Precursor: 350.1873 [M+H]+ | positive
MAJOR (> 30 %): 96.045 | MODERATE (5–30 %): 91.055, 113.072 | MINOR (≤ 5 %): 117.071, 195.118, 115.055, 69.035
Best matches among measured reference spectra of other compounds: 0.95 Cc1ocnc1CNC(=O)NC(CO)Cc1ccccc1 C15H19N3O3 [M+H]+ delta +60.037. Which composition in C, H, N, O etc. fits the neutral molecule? C21H23N3O2. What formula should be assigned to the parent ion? C21H24N3O2+. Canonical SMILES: Cc1ocnc1CNC(=O)NC(C)C(c1ccccc1)c1ccccc1. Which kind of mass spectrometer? Bruker timsTOF Pro 2. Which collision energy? 40 eV. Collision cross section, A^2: 182.2.
